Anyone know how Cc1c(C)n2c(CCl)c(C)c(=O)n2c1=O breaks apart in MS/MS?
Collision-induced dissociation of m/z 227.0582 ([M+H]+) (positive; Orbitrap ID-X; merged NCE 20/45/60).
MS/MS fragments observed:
53.0385:36
81.0333:8
86.9994:12
111.0552:6
149.0711:11 [C8H9N2O+]
163.0868:7 [C9H11N2O+]
191.0818:7 [C10H11N2O2+]
227.0587:100 [C10H12ClN2O2+]
